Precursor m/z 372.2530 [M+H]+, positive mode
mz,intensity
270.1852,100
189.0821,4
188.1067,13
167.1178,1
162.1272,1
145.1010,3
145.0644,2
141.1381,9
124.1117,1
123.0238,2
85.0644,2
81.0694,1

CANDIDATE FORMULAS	C13H31F2N7O3 (+0.2 ppm), C23H33NO3 (-0.9 ppm), C18H33F4NO2 (+2.6 ppm); 12 CHNOPSFCl formulas within 5 ppm
FORMULA	C23H33NO3
SMILES	C1(C(=O)N2CCC(c3ccccc3)CC2)CCC(OCC2CCCO2)CC1
INSTRUMENT	Orbitrap ID-X
COLLISION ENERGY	30% (normalized)
